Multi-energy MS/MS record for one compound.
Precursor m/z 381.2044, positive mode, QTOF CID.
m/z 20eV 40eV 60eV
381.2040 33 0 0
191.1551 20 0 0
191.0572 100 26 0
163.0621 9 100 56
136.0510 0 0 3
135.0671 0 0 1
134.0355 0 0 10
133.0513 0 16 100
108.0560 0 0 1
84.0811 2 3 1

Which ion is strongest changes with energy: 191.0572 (C8H7N4O2+) at the low end, 133.0513 (C6H5N4+) at the high end.
1. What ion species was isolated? [M+H]+
2. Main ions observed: 191.1551 C12H19N2+, 191.0572 C8H7N4O2+, 163.0621 C7H7N4O+, 134.0355 C6H4N3O+, 133.0513 C6H5N4+
3. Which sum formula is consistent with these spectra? C20H24N6O2
4. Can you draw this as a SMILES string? n1cn(CC(=O)N2CCC(Nc3cccc(C)c3)CC2)c(=O)c2cnn(C)c12
